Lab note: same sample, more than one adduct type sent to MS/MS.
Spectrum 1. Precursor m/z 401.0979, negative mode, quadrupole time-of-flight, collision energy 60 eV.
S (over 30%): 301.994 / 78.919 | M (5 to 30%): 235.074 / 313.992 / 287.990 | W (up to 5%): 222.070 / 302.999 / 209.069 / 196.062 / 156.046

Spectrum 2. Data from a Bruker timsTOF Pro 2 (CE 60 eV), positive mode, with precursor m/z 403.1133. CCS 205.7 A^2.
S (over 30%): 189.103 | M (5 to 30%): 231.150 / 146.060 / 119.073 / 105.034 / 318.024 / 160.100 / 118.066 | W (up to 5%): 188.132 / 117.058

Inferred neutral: 402.1052 from 401.0979 as [M-H]-; 402.1060 from 403.1133 as [M+H]+
Candidate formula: C19H23BrN4O. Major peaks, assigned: from the [M-H]- precursor, 313.992 C14H9BrN3O-; 301.994 C13H9BrN3O-; 287.990 C13H9BrN2O-; 235.074 C14H9N3O-; 78.919 Br-. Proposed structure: CC(C)N1CCN(c2ccc(C(=O)Nc3cncc(Br)c3)cc2)CC1.
